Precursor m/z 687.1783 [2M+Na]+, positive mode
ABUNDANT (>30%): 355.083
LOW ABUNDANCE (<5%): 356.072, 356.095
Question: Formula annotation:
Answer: C15H16N4O3S
Question: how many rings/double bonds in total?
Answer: 10
Question: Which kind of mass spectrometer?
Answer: Bruker timsTOF Pro 2
Question: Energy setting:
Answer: 20 eV
Question: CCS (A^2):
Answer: 234.7
